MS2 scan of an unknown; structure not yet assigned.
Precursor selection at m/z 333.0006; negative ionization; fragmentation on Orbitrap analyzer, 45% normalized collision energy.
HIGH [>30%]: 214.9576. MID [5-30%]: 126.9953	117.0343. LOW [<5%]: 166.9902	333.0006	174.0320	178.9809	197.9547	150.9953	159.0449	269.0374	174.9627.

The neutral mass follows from [M-H]- as 333.0006 + 1.0073 = 334.0079 Da.
With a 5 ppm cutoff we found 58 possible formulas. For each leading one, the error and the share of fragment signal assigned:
C13H12ClFO5S +0.2 ppm, 100%
C12H12FO6PS +0.8 ppm, 100%
C9H11ClN6O2S2 +1.6 ppm, 100%
C11H8F2N2O6S +2.3 ppm, 100%
C16H11ClO4S +3.6 ppm, 100%
Tied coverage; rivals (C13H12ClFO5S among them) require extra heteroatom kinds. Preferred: C16H11ClO4S, +3.6 ppm, RDBE 11.
With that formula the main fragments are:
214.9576 C8H4ClO3S-, loss of C8H6O
117.0343 C8H5O-, loss of C8H5ClO3S
The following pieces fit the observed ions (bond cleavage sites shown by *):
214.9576 *C(=O)CS(=O)(=O)c1ccc(Cl)cc1
117.0343 *c1cc2ccccc2o1
Correct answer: O=C(CS(=O)(=O)c1ccc(Cl)cc1)c1cc2ccccc2o1 with formula C16H11ClO4S
